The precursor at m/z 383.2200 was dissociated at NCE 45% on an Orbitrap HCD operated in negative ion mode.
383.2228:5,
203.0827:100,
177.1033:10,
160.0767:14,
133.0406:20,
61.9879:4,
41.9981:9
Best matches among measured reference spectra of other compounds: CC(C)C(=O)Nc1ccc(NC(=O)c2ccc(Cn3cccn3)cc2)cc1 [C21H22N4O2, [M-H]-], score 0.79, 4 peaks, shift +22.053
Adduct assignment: [M-H]-
Identify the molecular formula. C20H28N6O2
Which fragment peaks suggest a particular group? 41.9981 = cyanate
Translate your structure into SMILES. CC(C)C(=O)Nc1ccc(NC(=O)N2CCN(Cc3nccn3C)CC2)cc1
